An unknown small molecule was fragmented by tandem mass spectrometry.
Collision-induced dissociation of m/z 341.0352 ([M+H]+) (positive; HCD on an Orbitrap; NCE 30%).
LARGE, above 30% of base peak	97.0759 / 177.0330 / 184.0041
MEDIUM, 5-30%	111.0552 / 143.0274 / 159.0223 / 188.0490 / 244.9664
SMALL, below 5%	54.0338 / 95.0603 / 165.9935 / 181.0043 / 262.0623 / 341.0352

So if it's [M+H]+, the molecule itself is 341.0352 - 1.0073 = 340.0279 Da.
The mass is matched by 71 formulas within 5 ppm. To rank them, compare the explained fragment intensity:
C12H9FN4O5S +0.5 ppm, 100%
C13H13N2O5PS -1.0 ppm, 100%
C10H11F3N4O2S2 +1.1 ppm, 100%
C8H14ClN6O3PS +1.5 ppm, 100%
C9H10F2N4O6S -2.9 ppm, 100%
No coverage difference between C10H11F3N4O2S2 and C12H9FN4O5S was observed; formula = C10H11F3N4O2S2 (+1.1 ppm, RDBE 6).
Explained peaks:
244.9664 C5H4F3N2O2S2+, loss of C5H8N2
188.0490 C6H10N3O2S+, loss of C4H2F3NS
159.0223 C5H7N2O2S+, loss of C5H5F3N2S
143.0274 C5H7N2OS+, loss of C5H5F3N2OS
97.0759 C5H9N2+, loss of C5H3F3N2O2S2
Best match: Cc1cnn(C)c1S(=O)(=O)NCc1nc(C(F)(F)F)cs1 [C10H11F3N4O2S2]
